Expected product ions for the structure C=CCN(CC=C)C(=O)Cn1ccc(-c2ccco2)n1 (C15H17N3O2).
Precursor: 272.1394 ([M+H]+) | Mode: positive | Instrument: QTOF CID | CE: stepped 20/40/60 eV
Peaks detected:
92.0502	26
93.0454	9
117.0452	6
119.0611	45
120.0537	6
135.0560	5
147.0558	81
157.0768	5
159.0922	17
175.0873	6
187.0871	46
192.0777	5
231.1008	5
244.1451	10
272.1401	100
